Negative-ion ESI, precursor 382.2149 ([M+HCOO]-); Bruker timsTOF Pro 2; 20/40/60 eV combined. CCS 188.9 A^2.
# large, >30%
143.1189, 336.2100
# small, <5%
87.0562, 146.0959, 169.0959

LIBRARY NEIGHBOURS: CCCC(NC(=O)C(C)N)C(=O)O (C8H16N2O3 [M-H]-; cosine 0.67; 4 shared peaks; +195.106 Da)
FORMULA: C18H28FN3O2
FRAGMENTS: 336.2100 C18H27FN3O2-, 143.1189 C7H15N2O-
GROUPS: amide; urea; benzene ring; aryl fluoride
NAME: N-tert-butyl-2-({[2-(2-fluorophenyl)-2-methylpropyl]carbamoyl}(methyl)amino)acetamide
SMILES: CN(CC(=O)NC(C)(C)C)C(=O)NCC(C)(C)c1ccccc1F
